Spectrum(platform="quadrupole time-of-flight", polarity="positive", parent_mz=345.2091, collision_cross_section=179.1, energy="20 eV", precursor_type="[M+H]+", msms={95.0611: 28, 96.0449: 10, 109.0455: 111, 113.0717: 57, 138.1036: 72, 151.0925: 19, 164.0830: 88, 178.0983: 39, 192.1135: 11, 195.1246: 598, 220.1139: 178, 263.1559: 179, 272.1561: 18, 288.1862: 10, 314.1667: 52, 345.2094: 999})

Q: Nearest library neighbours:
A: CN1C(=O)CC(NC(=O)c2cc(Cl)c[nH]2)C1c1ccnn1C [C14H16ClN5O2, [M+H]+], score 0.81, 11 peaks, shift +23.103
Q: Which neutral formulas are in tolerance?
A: C21H29ClN2 (-0.3 ppm), C19H25FN4O (+1.7 ppm), C18H29FO5 (+5.6 ppm), C12H30FN4O4P (+8.6 ppm), C21H28O4 (+8.9 ppm); 32 CHNOPSFCl formulas within 10 ppm
Q: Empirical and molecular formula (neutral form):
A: C19H25FN4O
Q: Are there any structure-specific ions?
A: 109.0455 = fluorobenzyl
Q: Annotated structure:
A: CC(CCc1ccccc1F)NC1CC(=O)N(C)C1c1ccnn1C
